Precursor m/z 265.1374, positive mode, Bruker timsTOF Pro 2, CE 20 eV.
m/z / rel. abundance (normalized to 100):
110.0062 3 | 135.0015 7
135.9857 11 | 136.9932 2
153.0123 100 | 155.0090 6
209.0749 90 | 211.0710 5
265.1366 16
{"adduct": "[M+H]+", "formula": "C14H20N2OS", "smiles": "CCCCN(C(=O)c1cc(C#N)cs1)C(C)CC"}
